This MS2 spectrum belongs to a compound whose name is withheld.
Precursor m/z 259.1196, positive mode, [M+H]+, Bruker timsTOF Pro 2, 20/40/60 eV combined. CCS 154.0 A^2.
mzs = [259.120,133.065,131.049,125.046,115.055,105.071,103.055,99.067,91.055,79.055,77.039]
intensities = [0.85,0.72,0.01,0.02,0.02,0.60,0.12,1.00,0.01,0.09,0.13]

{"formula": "C13H14N4O2", "smiles": "Cn1ncnc1NC(=O)C1CCOc2ccccc21"}
